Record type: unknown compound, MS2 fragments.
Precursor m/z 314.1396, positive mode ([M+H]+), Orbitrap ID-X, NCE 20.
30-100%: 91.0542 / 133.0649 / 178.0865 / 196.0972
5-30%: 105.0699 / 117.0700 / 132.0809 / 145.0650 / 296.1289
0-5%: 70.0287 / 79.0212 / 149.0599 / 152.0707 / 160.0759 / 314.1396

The [M+H]+ assignment implies a neutral mass of 314.1396 - 1.0073 = 313.1323 Da.
For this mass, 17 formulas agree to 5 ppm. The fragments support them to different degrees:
C15H20FNO5 -0.7 ppm, 100%
C11H19N7O2S +0.7 ppm, 88%
C18H19NO4 +2.9 ppm, 100%
C16H21F2NOS +3.6 ppm, 81%
Equal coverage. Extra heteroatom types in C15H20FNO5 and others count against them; C18H19NO4 stands (+2.9 ppm, RDBE 10).
Identify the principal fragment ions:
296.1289 C18H18NO3+, loss of water (H2O)
196.0972 C10H14NO3+, loss of C8H6O
178.0865 C10H12NO2+, loss of C8H8O2
145.0650 C10H9O+, loss of C8H11NO3
133.0649 C9H9O+, loss of C9H11NO3
132.0809 C9H10N+, loss of C9H10O4
117.0700 C9H9+, loss of C9H11NO4
105.0699 C8H9+, loss of C10H11NO4
91.0542 C7H7+, loss of C11H13NO4; benzyl/tropylium
Substructure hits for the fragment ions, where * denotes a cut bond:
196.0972 *N(O)CC(Cc1ccccc1)C(=O)O
145.0650 *CC(Cc1ccccc1)C(*)=O
133.0649 *C(=O)C(*)Cc1ccccc1
117.0700 *CC(*)Cc1ccccc1
What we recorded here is CPA inhibitor, with formula C18H19NO4 and SMILES O=C(O)C(Cc1ccccc1)CN(O)C(=O)Cc1ccccc1.
Q: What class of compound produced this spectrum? Phenylpropanoids and polyketides > Phenylpropanoic acids
